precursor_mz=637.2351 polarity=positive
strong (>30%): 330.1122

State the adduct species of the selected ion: [2M+Na]+. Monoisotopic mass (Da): 307.1220. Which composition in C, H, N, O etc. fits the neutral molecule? C16H18FNO4. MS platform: Bruker timsTOF Pro 2. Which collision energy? 40 eV. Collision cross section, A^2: 240.9.
